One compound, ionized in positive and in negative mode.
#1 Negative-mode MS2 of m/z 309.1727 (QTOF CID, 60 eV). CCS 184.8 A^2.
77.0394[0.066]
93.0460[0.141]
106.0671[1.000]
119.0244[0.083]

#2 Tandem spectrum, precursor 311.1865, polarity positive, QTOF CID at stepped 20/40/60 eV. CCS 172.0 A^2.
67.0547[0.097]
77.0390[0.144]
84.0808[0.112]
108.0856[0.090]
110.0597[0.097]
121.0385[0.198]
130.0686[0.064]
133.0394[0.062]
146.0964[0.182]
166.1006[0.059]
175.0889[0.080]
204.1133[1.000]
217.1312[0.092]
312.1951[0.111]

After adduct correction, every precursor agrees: 310.1800 from 309.1727 as [M-H]-, 310.1792 from 311.1865 as [M+H]+.
What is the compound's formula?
C18H22N4O
Top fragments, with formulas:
from the [M-H]- precursor, 119.0244 C6H3N2O-, 106.0671 C7H8N-, 93.0460 C5H5N2-, 77.0394 C6H5-
Any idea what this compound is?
4-[methyl(phenyl)amino]-N-(pyridin-4-yl)piperidine-1-carboxamide
Elucidated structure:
CN(c1ccccc1)C1CCN(C(=O)Nc2ccncc2)CC1
